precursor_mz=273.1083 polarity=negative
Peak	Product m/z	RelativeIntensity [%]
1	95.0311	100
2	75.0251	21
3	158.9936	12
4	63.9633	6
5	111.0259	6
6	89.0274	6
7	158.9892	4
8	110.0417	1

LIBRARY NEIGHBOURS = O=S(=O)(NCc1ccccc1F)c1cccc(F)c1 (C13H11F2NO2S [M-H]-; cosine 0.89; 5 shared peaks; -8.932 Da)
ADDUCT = [M-H]-
FORMULA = C12H19FN2O2S
SMILES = CCC(N)(CC)CNS(=O)(=O)c1cccc(F)c1
INSTRUMENT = Bruker timsTOF Pro 2
COLLISION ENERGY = 60 eV
CCS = 161.8
